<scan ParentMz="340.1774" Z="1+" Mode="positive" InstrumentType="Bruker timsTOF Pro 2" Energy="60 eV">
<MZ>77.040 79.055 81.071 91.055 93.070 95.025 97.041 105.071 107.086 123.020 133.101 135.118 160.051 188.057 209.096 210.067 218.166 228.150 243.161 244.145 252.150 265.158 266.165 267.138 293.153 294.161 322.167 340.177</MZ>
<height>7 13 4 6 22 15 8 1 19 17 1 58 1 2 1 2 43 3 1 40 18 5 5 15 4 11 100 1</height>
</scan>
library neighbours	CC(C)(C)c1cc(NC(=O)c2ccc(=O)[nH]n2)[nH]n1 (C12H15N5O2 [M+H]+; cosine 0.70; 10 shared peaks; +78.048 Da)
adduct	[M+H]+
neutral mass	339.1695
formula	C18H21N5O2
smiles	O=C(Nc1cc(C23CC4CC(CC(C4)C2)C3)[nH]n1)c1ccc(=O)[nH]n1
